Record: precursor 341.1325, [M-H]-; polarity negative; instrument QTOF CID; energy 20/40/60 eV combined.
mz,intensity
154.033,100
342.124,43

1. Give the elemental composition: C19H22N2O2S
2. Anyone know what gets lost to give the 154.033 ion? C12H13NO
3. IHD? 10
4. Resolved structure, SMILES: CC(=O)NCc1ccc(C(=O)NC(Cc2ccccc2)C2CC2)s1
